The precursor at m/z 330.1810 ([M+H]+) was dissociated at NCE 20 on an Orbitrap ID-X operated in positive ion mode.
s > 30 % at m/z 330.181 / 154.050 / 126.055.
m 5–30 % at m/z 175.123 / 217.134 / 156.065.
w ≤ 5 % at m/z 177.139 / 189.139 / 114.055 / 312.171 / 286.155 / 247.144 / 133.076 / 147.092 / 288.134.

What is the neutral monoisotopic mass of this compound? 329.1739. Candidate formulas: C16H25F2N3S (0.0 ppm), C18H23N3O3 (-0.7 ppm), C15H27ClF3NO (+1.2 ppm); 17 CHNOPSFCl formulas within 5 ppm. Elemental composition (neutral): C18H23N3O3. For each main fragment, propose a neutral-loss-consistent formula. 217.134 C13H17N2O+, 175.123 C11H15N2+, 156.065 C7H10NO3+, 154.050 C7H8NO3+, 126.055 C6H8NO2+. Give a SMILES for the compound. Cc1cc(COCC(=O)N2c3ccccc3N(C)CCC2C)no1.
